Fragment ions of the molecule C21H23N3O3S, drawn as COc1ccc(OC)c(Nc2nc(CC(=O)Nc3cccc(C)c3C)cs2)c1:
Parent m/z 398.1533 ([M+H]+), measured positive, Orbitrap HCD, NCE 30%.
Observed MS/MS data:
tall: 249.069 [C12H13N2O2S+] | medium: 148.076 [C9H10NO+] 277.064 [C13H13N2O3S+] 398.153 [C21H24N3O3S+] | short: 251.085 [C12H15N2O2S+] 380.143 [C21H22N3O2S+]
